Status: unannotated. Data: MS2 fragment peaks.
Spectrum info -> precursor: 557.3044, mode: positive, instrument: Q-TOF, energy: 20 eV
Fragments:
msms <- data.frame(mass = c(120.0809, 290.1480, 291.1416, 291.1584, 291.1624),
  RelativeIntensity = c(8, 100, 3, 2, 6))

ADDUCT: [2M+Na]+
NEUTRAL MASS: 267.1583
FRAGMENTS: 290.1480 C13H21N3NaO3+
FORMULA: C13H21N3O3
GROUPS: amide; methoxy; pyrrolidine; pyrazole
SMILES: Cn1nccc1CC(=O)N1CC(OC)CC1COC
